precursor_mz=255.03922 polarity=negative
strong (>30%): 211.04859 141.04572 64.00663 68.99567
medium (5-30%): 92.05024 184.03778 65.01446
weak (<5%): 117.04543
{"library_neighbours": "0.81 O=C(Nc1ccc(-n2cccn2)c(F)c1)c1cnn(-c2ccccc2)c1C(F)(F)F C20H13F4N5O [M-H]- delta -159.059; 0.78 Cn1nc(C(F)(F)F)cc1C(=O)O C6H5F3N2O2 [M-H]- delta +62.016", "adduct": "[M-H]-", "candidate_formulas": "C13H11ClF2O (-0.6 ppm), C11H7F3N2O2 (+2.1 ppm), C14H9FN2S (-2.2 ppm), C16H10ClF (+3.9 ppm), C9H12F3O3P (-4.4 ppm); 17 CHNOPSFCl formulas within 5 ppm", "formula": "C11H7F3N2O2", "groups": "carboxylic acid; benzene ring; pyrazole; trifluoromethyl", "smiles": "O=C(O)c1cnn(-c2ccccc2)c1C(F)(F)F", "instrument": "Orbitrap ID-X, MSn scans merged into one pseudo-MS2", "collision_energy": "stepped or merged NCE 15/20/40/60"}
